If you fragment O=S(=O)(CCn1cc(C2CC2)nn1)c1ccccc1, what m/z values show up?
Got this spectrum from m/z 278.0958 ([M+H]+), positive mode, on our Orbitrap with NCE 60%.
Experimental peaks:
# LOW ABUNDANCE (below 5%)
51.023 55.054 62.990 [CH3OS+] 67.041 68.049 79.054 [C6H7+] 110.071 [C5H8N3+] 125.005 [C6H5OS+]
# LESS ABUNDANT (5-30%)
53.038 77.038 [C6H5+] 80.049 90.985 [C2H3O2S+] 105.044 [C6H5N2+]
# ABUNDANT (above 30% of base peak)
95.049
